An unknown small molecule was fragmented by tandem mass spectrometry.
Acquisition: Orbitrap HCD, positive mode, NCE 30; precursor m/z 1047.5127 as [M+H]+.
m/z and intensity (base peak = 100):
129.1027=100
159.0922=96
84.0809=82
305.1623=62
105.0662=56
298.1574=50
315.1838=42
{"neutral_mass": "1046.5014", "diagnostic_ions": "159.0922 = tryptophan immonium", "formula": "C58H66N10O9", "groups": "lactam, primary amine, carbamate, benzene ring, indole, pyrrolidine", "smiles": "NCCCCC1NC(=O)C(Cc2c[nH]c3ccccc23)NC(=O)C(c2ccccc2)NC(=O)C2CC(OC(=O)NCCN)CN2C(=O)C(Cc2ccccc2)NC(=O)C(Cc2ccc(OCc3ccccc3)cc2)NC1=O", "name": "Pasireotide"}
